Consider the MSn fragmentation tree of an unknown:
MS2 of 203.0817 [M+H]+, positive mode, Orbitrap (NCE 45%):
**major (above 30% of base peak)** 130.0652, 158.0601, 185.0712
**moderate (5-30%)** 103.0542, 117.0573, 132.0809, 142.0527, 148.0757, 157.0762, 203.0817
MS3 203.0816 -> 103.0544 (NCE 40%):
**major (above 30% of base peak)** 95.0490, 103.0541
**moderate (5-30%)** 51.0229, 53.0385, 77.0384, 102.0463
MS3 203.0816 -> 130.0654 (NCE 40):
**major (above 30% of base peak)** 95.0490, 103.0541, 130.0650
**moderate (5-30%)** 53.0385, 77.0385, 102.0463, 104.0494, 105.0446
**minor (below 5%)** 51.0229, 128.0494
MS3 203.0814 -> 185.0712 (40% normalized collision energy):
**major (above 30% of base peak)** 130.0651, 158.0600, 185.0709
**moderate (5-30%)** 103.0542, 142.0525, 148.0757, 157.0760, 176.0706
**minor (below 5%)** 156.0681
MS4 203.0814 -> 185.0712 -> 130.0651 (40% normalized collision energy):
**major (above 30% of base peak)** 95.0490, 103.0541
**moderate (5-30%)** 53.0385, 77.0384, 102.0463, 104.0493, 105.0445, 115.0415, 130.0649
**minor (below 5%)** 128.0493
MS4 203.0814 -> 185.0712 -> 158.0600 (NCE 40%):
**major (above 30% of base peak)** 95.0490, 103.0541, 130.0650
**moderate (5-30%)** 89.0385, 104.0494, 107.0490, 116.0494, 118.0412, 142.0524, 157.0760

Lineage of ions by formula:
C11H11N2O2+ -(C3H4N2O2)-> C8H7+
C11H11N2O2+ -(H2O)-> C11H9N2O+ -(C2HNO)-> C9H8N+
C11H11N2O2+ -(H2O)-> C11H9N2O+ -(CHN)-> C10H8NO+
What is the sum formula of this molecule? C11H10N2O2
What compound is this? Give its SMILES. Cc1ccc(-n2ccnc2)c(C(=O)O)c1
